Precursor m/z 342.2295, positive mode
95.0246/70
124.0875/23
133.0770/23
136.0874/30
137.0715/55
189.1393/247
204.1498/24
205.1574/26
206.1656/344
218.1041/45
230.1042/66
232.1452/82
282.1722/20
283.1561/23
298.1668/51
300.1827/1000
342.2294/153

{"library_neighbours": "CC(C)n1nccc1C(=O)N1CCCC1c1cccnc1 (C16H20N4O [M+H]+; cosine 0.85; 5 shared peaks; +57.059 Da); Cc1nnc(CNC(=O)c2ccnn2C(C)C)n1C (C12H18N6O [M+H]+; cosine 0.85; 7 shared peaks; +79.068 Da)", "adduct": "[M+H]+", "formula": "C19H27N5O", "fragments": "300.1827 C16H22N5O+; 298.1668 C16H20N5O+; 232.1452 C13H18N3O+; 230.1042 C11H12N5O+; 206.1656 C12H20N3+; 189.1393 C12H17N2+; 137.0715 C7H9N2O+; 95.0246 C4H3N2O+", "neutral_losses": "C3H6 (propene) to 300.1827", "smiles": "CC(C)n1nccc1C(=O)NCc1ccnc(N2CCCCCC2)c1", "instrument": "Bruker timsTOF Pro 2", "collision_energy": "40 eV", "ccs": "189.2"}
